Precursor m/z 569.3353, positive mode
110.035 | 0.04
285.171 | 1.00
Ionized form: [2M+H]+
Top-ranked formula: C16H20N4O
What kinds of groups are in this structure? amide, benzene ring
Translate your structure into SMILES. Cn1ncc(C(=O)N2CC(C(C)(C)C)c3ccccc32)n1
Instrument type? Bruker timsTOF Pro 2
Which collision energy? 40 eV
Collision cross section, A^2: 241.5
